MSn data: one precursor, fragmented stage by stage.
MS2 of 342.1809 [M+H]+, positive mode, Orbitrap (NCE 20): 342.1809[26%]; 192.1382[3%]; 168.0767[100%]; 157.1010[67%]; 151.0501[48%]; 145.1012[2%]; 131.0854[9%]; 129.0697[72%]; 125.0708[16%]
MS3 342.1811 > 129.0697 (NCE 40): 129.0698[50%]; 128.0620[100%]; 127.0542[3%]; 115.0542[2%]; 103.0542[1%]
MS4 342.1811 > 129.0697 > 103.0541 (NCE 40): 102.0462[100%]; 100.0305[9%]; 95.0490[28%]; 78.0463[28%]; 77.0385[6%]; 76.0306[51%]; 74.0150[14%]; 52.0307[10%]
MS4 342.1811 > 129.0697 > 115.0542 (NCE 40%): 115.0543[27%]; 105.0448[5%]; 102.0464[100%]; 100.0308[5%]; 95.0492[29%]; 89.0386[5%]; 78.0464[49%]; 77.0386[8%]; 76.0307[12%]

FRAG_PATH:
C19H24N3O3+ -(C9H15N3O3)-> C10H9+ -(C2H2)-> C8H7+
C19H24N3O3+ -(C9H15N3O3)-> C10H9+ -(CH2)-> C9H7+
1. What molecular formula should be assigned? C19H23N3O3
2. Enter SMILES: COc1ccc(NC(=O)NC(CC2CCOC2)c2ccccc2)cn1
